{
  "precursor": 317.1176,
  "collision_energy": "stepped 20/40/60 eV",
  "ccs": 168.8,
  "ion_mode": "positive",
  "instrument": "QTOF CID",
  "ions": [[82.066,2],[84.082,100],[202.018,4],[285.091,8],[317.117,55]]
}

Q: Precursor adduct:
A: [M+H]+
Q: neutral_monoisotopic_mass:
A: 316.1093
Q: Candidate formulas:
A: C8H15F3N6O4 (-1.2 ppm), C13H20N2O5S (+3.3 ppm), C8H21ClN6O3S (+6.0 ppm), C11H17ClF4N4 (+8.0 ppm); 60 CHNOPSFCl formulas within 10 ppm
Q: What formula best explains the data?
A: C13H20N2O5S
Q: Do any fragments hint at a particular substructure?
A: 84.082 = tetrahydropyridinium (piperidine type)
Q: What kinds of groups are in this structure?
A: ester, methoxy, secondary amine, sulfonamide, piperidine, furan
Q: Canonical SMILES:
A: COC(=O)c1c(C)oc(C)c1S(=O)(=O)NC1CCNCC1
Q: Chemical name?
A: methyl 2,5-dimethyl-4-[(piperidin-4-yl)sulfamoyl]furan-3-carboxylate
